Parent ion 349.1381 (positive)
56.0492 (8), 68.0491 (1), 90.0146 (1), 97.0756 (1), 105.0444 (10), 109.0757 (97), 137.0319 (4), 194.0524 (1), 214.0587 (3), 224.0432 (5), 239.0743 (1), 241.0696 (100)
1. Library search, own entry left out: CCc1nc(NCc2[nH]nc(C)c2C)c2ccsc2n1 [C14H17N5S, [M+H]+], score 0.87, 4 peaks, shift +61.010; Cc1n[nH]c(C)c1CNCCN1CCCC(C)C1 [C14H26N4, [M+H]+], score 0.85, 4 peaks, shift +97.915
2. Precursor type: [M+H]+
3. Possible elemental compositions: C16H15F3N6 (-0.6 ppm), C8H19F3N8O2S (+1.3 ppm), C12H21ClN6O4 (-1.3 ppm), C15H25ClF4S (+1.9 ppm), C9H22ClFN6O5 (-4.6 ppm); 38 CHNOPSFCl formulas within 5 ppm
4. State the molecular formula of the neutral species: C16H15F3N6
5. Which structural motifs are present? pyridine; pyrazole; pyrimidine; trifluoromethyl
6. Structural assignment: Cc1c(CNc2cc(C(F)(F)F)nc(-c3cccnc3)n2)cnn1C
7. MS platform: Orbitrap ID-X
8. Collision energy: NCE 60
